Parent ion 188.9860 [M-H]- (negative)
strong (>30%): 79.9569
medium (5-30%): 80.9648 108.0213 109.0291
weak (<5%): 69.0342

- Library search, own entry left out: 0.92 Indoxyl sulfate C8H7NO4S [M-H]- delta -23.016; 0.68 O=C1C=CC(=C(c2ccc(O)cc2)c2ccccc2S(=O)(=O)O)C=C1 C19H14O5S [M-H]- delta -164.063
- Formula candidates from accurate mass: C8H3N2O2P (+0.3 ppm), C4H8F2O2S2 (-0.5 ppm), C6H6O5S (-1.7 ppm); 4 CHNOPSFCl formulas within 5 ppm
- Proposed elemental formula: C6H6O5S
- What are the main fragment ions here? 108.0213 C6H4O2-; 80.9648 HO3S-; 79.9569 O3S-
- What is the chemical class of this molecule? Benzenoids > Benzene and substituted derivatives > Benzenesulfonic acids and derivatives
- Compound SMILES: O=S(=O)(O)c1cc(O)ccc1O
- Name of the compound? 2,5-Dihydroxybenzenesulfonic Acid
- Which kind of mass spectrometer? Orbitrap ID-X
- Collision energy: NCE 60
